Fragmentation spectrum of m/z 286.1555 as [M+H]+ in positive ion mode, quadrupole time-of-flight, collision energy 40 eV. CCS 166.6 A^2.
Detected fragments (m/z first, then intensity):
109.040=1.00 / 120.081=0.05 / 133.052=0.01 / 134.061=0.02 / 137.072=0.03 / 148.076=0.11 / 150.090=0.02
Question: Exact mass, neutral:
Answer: 285.1477
Question: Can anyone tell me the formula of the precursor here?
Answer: C16H20N3O2+
Question: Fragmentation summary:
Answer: 148.076 C9H10NO+; 137.072 C7H9N2O+; 120.081 C8H10N+; 109.040 C5H5N2O+
Question: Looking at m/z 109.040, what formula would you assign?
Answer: C5H5N2O+
Question: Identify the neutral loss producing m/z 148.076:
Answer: C7H10N2O
Question: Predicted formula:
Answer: C16H19N3O2
Question: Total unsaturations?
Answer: 9
Question: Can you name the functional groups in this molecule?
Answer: amide; benzene ring; pyrazole
Question: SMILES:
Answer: c1(C)ccc2c(c1)OCCN2C(=O)c1cc(C)nn1CC
Question: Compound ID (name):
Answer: 4-(1-ethyl-3-methyl-1H-pyrazole-5-carbonyl)-7-methyl-3,4-dihydro-2H-1,4-benzoxazine
